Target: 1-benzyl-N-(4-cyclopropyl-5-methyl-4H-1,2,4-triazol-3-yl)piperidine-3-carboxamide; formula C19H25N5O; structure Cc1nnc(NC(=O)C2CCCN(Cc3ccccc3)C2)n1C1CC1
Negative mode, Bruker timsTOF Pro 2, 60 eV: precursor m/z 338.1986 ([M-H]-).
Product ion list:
m/z | RelativeIntensity | ion
----- | ----- | -----
97.0519 | 100 | C3H5N4-
242.1300 | 84 | 
150.0675 | 33 | C7H8N3O-
95.0249 | 33 | 
123.0323 | 16 | C4H3N4O-
96.0449 | 16 | C5H6NO-
135.0677 | 10 | C6H7N4-
107.0358 | 9 | C4H3N4-
122.0613 | 5 | C7H8NO-
133.0531 | 4 | C6H5N4-
137.0849 | 3 | C6H9N4-
162.0567 | 3 | C7H6N4O-
